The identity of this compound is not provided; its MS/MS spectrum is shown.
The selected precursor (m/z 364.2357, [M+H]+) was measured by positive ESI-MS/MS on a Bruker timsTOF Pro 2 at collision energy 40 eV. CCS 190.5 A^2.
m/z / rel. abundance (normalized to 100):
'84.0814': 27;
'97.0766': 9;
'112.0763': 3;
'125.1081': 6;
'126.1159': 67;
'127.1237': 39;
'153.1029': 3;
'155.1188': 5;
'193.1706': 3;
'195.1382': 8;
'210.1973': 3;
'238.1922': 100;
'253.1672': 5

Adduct [M+H]+ -> M = 364.2357 - 1.0073 = 363.2284 Da
formula_candidates=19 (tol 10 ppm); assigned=C18H29N5O3; error=+3.8 ppm; rdbe=7
Proposed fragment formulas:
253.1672 C12H21N4O2+, loss of C6H9NO
238.1922 C13H24N3O+, loss of C5H6N2O2
127.1237 C7H15N2+, loss of C11H15N3O3
126.1159 C7H14N2+, loss of C11H16N3O3
125.1081 C7H13N2+, loss of C11H17N3O3
97.0766 C5H9N2+, loss of C13H21N3O3
84.0814 C5H10N+, loss of C13H20N4O3
Parts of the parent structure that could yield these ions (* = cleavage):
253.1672 *N1CCN(C(CC)C(=O)Nc2cc(C)on2)CC1
238.1922 *C(CC)N1CCN(C2CCCCNC2=O)CC1
127.1237 *C(CC)N1CCN(*)CC1
126.1159 *C(CC)N1CCN(*)CC1
Best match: N-(5-methyl-1,2-oxazol-3-yl)-2-[4-(2-oxoazepan-3-yl)piperazin-1-yl]butanamide (C18H29N5O3), SMILES CCC(C(=O)Nc1cc(C)on1)N1CCN(C2CCCCNC2=O)CC1
